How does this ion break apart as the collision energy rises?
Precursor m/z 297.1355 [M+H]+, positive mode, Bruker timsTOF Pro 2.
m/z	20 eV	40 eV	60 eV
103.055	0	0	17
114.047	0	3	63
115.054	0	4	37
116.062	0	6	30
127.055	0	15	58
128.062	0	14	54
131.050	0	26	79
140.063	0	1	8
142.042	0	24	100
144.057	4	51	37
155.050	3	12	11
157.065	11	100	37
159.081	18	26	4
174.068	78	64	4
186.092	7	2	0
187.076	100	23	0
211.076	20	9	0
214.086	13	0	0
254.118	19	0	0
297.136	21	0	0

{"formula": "C16H16N4O2", "smiles": "COc1ccc2ccc(OCc3nnnn3C3CC3)cc2c1"}
